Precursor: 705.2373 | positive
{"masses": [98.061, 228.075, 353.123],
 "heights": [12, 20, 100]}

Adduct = [2M+H]+
Formula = C16H15F3N4O2
Fragments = 98.061 C5H8NO+
Groups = amide, lactam, benzene ring, pyrazole, trifluoromethyl
Smiles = O=C1CCCC(C(=O)Nc2cnn(-c3ccc(C(F)(F)F)cc3)c2)N1
Instrument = Bruker timsTOF Pro 2
Collision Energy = 20/40/60 eV combined
Ccs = 254.8
